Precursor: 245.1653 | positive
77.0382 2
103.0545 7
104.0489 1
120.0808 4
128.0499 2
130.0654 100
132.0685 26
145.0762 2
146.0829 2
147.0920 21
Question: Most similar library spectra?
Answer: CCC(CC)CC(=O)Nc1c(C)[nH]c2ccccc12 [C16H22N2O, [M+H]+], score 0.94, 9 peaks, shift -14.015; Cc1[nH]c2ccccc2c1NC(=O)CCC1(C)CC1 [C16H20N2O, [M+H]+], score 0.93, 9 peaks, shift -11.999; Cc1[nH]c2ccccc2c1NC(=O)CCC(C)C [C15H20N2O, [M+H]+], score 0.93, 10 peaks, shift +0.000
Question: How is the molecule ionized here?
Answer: [M+H]+
Question: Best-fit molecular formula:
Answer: C15H20N2O
Question: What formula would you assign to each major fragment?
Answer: 147.0920 C9H11N2+; 132.0685 C8H8N2+; 130.0654 C9H8N+
Question: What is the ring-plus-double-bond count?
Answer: 7
Question: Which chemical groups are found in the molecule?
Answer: amide; benzene ring; indole
Question: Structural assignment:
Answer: C(=O)(CC(C)(C)C)Nc1c(C)[nH]c2ccccc12
Question: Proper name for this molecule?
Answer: 3,3-dimethyl-N-(2-methyl-1H-indol-3-yl)butanamide
Question: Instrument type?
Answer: Bruker timsTOF Pro 2
Question: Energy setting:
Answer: 40 eV
Question: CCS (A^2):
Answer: 159.4
